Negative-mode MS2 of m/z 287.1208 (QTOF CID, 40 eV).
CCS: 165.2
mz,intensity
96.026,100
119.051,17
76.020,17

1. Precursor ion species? [M-H]-
2. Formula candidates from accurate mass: C16H17FN2O2 (+2.3 ppm), C16H20N2OS (-5.4 ppm), C8H22ClFN6S (-6.4 ppm); 26 CHNOPSFCl formulas within 10 ppm
3. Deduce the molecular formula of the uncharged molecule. C16H17FN2O2
4. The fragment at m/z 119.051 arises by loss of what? C8H9FN2O
5. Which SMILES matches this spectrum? CC(CCc1ccc(O)cc1)NC(=O)c1cncc(F)c1
